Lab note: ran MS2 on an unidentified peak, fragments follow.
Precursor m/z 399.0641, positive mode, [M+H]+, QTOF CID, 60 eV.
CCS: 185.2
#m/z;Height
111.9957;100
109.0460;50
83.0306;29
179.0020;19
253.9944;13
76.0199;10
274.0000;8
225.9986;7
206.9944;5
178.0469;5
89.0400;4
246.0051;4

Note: [M+H]+ assumed; M = 399.0641 - 1.0073 = 398.0568 Da.
formula_candidates=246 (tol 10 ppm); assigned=C17H11ClF4N4O; error=+2.7 ppm; rdbe=12
With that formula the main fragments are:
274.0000 C10H4ClF3N3O+, loss of C7H8FN
253.9944 C10H3ClF2N3O+, loss of C7H9F2N
Parts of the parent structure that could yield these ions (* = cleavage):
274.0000 *C(=O)c1cnn(-c2ncccc2Cl)c1C(F)(F)F
Conclusion: 1-(3-chloropyridin-2-yl)-N-(3-fluoro-5-methylphenyl)-5-(trifluoromethyl)-1H-pyrazole-4-carboxamide, C17H11ClF4N4O, Cc1cc(F)cc(NC(=O)c2cnn(-c3ncccc3Cl)c2C(F)(F)F)c1.
